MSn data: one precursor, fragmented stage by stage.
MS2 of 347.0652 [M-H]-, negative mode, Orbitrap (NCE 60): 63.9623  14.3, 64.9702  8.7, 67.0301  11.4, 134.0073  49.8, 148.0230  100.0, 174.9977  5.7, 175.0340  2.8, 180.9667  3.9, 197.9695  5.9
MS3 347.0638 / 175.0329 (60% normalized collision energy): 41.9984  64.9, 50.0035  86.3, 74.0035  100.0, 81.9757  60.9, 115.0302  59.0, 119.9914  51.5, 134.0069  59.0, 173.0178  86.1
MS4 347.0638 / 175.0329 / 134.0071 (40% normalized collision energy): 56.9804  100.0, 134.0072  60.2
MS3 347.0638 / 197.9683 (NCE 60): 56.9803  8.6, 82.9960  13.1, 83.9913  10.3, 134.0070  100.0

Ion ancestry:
C15H15N4O2S2-, minus C8H11N3 gives C7H4NO2S2-
From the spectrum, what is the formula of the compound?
C15H16N4O2S2
Q: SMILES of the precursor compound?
O=S(=O)(NC1CC(Cn2cccn2)C1)c1cnc2ccsc2c1
